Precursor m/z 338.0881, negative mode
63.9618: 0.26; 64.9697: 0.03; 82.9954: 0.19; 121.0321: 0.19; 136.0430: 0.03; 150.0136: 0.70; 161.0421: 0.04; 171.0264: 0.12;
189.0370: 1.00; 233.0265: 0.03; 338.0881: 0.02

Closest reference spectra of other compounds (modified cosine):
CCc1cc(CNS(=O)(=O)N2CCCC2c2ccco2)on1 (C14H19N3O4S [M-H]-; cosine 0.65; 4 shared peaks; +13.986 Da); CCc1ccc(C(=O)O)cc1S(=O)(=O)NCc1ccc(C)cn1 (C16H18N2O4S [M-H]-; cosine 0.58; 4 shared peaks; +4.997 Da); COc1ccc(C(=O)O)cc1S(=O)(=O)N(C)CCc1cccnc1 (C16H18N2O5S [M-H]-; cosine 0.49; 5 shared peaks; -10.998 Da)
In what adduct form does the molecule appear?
[M-H]-
What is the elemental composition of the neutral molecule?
C16H21NO3S2
Structural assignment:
OC(c1ccccc1)c1ccc(CNS(=O)(=O)CC(C)C)s1
Instrument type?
Orbitrap ID-X
Which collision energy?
NCE 45%
